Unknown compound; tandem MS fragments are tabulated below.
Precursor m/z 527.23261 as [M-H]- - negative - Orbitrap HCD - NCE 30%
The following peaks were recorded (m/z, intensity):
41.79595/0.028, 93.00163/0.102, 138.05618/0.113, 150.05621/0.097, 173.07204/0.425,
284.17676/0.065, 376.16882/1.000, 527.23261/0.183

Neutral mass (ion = [M-H]-): 527.23261 + 1.0073 = 528.2399 Da.
Taking C27H36N4O5S from the 171 candidates at 5 ppm (-1.4 ppm error, RDBE 12).
Diagnostic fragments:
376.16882 C19H26N3O3S-, loss of C8H9NO2
284.17676 C17H22N3O-, loss of C10H13NO4S
173.07204 C10H9N2O-, loss of C17H26N2O4S
150.05621 C8H8NO2-, loss of C19H27N3O3S
138.05618 C7H8NO2-, loss of C20H27N3O3S
93.00163 C2H5O2S-, loss of C25H30N4O3
Annotation: c12ccccc1c(C(=O)NCc1c(OC)cc(C)[nH]c1=O)c(C)n2C(C)C1CCN(S(=O)(=O)CC)CC1, C27H36N4O5S
Superclass/class: Organoheterocyclic compounds > Indoles and derivatives > Indolecarboxylic acids and derivatives
